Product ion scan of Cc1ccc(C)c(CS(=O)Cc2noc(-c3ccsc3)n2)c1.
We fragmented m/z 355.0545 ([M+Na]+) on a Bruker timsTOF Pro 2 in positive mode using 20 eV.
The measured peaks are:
+ (0-5%): 234.9615 [C7H4N2NaO2S2+]. ++ (5-30%): 190.0426 [C9H11NaOS+] 237.9644. +++ (30-100%): 235.9688 [C7H5N2NaO2S2+] 355.0545 [C16H16N2NaO2S2+].
Ion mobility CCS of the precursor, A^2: 177.4
